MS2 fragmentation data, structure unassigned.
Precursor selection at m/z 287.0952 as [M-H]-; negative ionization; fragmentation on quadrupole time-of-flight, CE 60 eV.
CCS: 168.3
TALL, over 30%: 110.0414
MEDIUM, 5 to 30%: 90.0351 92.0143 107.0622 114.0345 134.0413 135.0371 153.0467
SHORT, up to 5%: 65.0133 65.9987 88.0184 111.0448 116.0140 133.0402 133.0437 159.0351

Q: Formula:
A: C14H13FN4O2
Q: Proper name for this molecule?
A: N-(4-carbamoyl-3-fluorophenyl)-5-cyclopropyl-1H-pyrazole-3-carboxamide
Q: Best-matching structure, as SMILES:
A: NC(=O)c1ccc(NC(=O)c2cc(C3CC3)[nH]n2)cc1F
